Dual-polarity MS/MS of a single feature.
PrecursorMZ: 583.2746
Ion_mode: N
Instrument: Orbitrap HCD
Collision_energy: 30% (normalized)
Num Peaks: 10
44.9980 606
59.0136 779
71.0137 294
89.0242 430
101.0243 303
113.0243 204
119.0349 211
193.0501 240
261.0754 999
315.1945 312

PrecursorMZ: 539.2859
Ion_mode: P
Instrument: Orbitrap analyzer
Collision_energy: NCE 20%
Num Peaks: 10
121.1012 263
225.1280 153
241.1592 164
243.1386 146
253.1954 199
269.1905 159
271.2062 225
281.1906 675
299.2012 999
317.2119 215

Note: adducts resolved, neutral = 538.2764 from 583.2746 as [M+HCOO]-, 538.2786 from 539.2859 as [M+H]+.
FORMULA	C28H42O10
FRAGMENTS	from the [M+HCOO]- precursor, 315.1945 C20H27O3-; 101.0243 C4H5O3-; 89.0242 C3H5O3-; 59.0136 C2H3O2-; 44.9980 CHO2-
CLASS	Terpene glycosides
SMILES	CC(=O)OC12CC(C)C(O)C1C=C(COC1OC(CO)C(O)C(O)C1O)CCC1C(C=C(C)C2=O)C1(C)C
